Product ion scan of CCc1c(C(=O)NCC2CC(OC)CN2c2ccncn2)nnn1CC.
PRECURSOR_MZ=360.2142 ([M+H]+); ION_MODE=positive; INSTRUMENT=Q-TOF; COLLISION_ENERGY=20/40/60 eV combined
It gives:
120.0563 128
124.0764 41
146.0721 46
152.0825 46
160.0876 150
192.1140 354
235.1201 55
360.2152 999
CCS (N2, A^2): 188.2
